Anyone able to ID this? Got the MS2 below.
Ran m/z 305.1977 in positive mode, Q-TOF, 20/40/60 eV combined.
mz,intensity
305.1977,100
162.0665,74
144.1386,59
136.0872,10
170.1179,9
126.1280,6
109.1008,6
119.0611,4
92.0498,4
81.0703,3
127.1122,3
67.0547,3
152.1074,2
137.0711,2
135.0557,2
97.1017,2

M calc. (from [M+H]+): 305.1977 - 1.0073 = 304.1904 Da
12 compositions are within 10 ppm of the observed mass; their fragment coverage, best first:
C16H24N4O2 +1.6 ppm, 100%
C9H21FN10O +6.7 ppm, 53%
C11H25ClN8 +4.4 ppm, 52%
C13H25FN4O3 -2.1 ppm, 50%
C16H24N4O2 was retained as the molecular formula: +1.6 ppm, RDBE 7, best fragment agreement.
Main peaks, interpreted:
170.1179 C9H16NO2+, loss of C7H9N3
162.0665 C8H8N3O+, loss of C8H17NO
144.1386 C8H18NO+, loss of C8H7N3O
136.0872 C7H10N3+, loss of C9H15NO2
126.1280 C8H16N+, loss of C8H9N3O2
119.0611 C7H7N2+, loss of C9H18N2O2
109.1008 C8H13+, loss of C8H12N4O2
Fragment-to-structure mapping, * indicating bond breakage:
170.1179 *C(=O)N1CCC(CO)(CCC)C1
162.0665 *C(=O)Nc1ccc(C2CC2)nn1
144.1386 *N1CCC(CO)(CCC)C1
136.0872 *Nc1ccc(C2CC2)nn1
Answer: C16H24N4O2, n1nc(C2CC2)ccc1NC(=O)N1CCC(CO)(CCC)C1
